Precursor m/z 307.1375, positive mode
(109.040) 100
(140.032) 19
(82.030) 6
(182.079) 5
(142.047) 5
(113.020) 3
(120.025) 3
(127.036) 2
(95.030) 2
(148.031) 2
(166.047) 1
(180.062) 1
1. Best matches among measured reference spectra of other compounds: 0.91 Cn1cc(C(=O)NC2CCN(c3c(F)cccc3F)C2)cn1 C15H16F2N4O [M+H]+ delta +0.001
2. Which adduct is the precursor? [M+H]+
3. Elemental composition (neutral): C15H16F2N4O
4. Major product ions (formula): 140.032 C7H4F2N+; 109.040 C5H5N2O+; 82.030 C4H4NO+
5. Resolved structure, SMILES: Cc1[nH]ncc1C(=O)NC1CCN(c2ccc(F)cc2F)C1
6. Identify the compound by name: N-[1-(2,4-difluorophenyl)pyrrolidin-3-yl]-5-methyl-1H-pyrazole-4-carboxamide
7. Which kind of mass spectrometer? Bruker timsTOF Pro 2
8. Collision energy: 60 eV
9. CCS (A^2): 169.5
